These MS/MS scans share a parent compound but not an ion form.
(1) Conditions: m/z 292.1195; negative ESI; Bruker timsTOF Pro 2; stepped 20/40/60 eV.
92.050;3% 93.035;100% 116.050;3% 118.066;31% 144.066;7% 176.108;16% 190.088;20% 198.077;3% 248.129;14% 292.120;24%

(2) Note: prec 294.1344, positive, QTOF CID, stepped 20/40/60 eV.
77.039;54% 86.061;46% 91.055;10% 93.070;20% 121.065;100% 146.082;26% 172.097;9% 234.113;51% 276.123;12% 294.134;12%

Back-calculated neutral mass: 293.1268 from 292.1195 as [M-H]-; 293.1271 from 294.1344 as [M+H]+.
FORMULA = C15H19NO5
FRAGMENTS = from the [M-H]- precursor, 248.129 C14H18NO3-, 190.088 C11H12NO2-, 176.108 C11H14NO-, 118.066 C8H8N-, 93.035 C6H5O-
SMILES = CC(Oc1ccccc1)C(=O)N1CCOCC1CC(=O)O
NAME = 2-[4-(2-phenoxypropanoyl)morpholin-3-yl]acetic acid
